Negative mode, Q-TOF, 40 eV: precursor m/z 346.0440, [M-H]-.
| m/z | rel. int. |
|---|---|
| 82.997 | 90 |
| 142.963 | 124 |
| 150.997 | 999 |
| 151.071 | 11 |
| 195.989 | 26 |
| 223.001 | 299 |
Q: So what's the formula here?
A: C14H13N5O2S2
Q: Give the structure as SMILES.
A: Cn1ccc(NC(=O)Cc2csc(NC(=O)c3cccs3)n2)n1
